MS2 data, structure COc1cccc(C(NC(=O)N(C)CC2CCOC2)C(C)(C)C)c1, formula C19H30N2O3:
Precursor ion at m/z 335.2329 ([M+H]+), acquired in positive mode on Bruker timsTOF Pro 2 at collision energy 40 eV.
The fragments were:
| m/z | rel. int. |
|---|---|
| 83.0500 | 12 |
| 85.0656 | 5 |
| 91.0551 | 5 |
| 98.0973 | 3 |
| 105.0702 | 5 |
| 116.1077 | 100 |
| 121.0656 | 68 |
| 135.0811 | 46 |
| 159.1136 | 6 |
| 177.1282 | 2 |
CCS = 181.9
